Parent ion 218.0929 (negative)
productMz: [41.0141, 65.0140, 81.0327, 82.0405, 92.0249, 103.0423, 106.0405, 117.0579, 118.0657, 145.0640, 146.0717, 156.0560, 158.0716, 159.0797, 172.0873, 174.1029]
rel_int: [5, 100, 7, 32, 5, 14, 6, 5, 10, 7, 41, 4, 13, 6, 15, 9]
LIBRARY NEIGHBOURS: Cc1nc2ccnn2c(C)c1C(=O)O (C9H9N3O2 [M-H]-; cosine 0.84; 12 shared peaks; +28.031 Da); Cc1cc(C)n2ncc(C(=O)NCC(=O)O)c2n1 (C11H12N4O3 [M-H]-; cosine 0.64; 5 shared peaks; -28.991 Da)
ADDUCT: [M-H]-
NEUTRAL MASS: 219.1008
FORMULA: C11H13N3O2
NEUTRAL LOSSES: CO2 (carbon dioxide) to 174.1029; CH2O2 (formic acid (or H2O + CO)) to 172.0873; C2H4O2 (acetic acid) to 158.0716
RDBE: 7
GROUPS: carboxylic acid; pyrazole; pyrimidine
SMILES: Cc1nc2ccnn2c(C)c1CCC(=O)O
INSTRUMENT: Orbitrap ID-X
COLLISION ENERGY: 60% (normalized)
